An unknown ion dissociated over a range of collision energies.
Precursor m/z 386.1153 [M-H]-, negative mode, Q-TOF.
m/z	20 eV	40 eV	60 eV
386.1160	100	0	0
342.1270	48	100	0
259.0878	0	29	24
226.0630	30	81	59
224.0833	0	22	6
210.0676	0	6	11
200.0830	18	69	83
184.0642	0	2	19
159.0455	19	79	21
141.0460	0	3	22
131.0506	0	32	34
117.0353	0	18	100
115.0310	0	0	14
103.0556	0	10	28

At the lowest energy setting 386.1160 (C22H16N3O4-) is the base peak; at the highest, 117.0353 (C8H5O-) is.
For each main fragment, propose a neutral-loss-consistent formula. 342.1270 C21H16N3O2-, 226.0630 C12H8N3O2-, 210.0676 C12H8N3O-, 200.0830 C11H10N3O-, 184.0642 C11H8N2O-, 159.0455 C10H7O2-, 141.0460 C9H5N2-, 131.0506 C9H7O-
Elemental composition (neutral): C22H17N3O4
SMILES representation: Cc1c(C(=O)Nc2cccc(-c3nc(C)cc(=O)[nH]3)c2)c(=O)oc2ccccc12
